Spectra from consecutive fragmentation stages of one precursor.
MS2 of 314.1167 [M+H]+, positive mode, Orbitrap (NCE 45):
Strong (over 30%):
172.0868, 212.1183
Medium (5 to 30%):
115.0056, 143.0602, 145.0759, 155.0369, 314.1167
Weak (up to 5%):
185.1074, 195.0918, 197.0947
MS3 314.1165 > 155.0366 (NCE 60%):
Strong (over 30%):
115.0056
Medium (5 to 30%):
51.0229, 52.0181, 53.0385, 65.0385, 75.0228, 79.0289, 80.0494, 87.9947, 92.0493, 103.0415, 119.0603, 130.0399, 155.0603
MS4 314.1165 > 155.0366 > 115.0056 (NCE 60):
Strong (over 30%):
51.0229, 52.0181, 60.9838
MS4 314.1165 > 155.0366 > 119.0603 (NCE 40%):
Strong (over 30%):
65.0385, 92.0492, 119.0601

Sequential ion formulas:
C16H17ClN5+ -(C9H9N3)-> C7H8ClN2+ -(C3H4)-> C4H4ClN2+
C16H17ClN5+ -(C9H9N3)-> C7H8ClN2+ -(ClH)-> C7H7N2+
1. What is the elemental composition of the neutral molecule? C16H16ClN5
2. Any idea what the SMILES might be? Cc1nc2ccccc2nc1N1CC(Cn2cc(Cl)cn2)C1
